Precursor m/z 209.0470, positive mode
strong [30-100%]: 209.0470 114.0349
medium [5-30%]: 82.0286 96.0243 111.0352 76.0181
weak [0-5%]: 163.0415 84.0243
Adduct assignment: [M+H]+. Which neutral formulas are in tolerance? C8H5FN4O2 (+0.3 ppm), C8H13FOS2 (+2.6 ppm), C10H9ClN2O (-3.0 ppm); 5 CHNOPSFCl formulas within 5 ppm. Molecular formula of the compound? C8H5FN4O2. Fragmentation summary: 163.0415 C7H4FN4+; 96.0243 C5H3FN+; 76.0181 C5H2N+. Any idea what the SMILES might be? c1nc(C(=O)O)nn1-c1ncccc1F. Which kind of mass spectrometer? Orbitrap ID-X. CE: stepped or merged NCE 20/60.
